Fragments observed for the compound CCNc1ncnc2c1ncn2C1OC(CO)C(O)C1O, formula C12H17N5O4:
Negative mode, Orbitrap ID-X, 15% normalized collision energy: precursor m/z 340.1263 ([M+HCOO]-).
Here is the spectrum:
44.998 47
162.078 100 C7H8N5-
294.120 12 C12H16N5O4-
340.125 3
